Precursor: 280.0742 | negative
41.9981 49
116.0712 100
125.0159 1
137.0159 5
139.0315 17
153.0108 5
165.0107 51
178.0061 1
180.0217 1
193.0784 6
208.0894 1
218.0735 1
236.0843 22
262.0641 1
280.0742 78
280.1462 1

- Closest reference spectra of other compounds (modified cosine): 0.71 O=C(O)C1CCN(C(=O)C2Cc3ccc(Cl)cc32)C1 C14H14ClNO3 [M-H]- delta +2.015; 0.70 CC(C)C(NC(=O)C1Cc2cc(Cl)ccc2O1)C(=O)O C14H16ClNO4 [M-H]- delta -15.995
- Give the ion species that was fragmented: [M-H]-
- Neutral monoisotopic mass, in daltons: 281.0819
- Elemental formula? C14H16ClNO3
- Groups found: carboxylic acid, amide, benzene ring, aryl chloride
- Please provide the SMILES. CC(C)C(NC(=O)C1Cc2ccc(Cl)cc21)C(=O)O
- Instrument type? Orbitrap ID-X
- CE: stepped or merged NCE 20/30/60
